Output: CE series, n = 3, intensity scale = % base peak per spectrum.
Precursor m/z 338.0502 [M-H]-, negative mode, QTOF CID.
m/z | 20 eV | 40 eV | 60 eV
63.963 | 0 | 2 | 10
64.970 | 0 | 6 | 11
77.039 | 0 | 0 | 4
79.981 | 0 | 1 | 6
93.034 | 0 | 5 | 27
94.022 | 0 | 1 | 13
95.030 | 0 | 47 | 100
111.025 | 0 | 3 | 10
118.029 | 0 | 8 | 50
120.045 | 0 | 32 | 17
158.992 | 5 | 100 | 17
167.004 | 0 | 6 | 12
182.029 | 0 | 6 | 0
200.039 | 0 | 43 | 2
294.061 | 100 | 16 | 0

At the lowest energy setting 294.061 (C14H13FNO3S-) is the base peak; at the highest, 95.030 (C6H4F-) is.
- Give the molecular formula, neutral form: C15H14FNO5S
- Write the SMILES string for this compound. COc1ccccc1CNS(=O)(=O)c1ccc(F)c(C(=O)O)c1
- Known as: 2-fluoro-5-{[(2-methoxyphenyl)methyl]sulfamoyl}benzoic acid
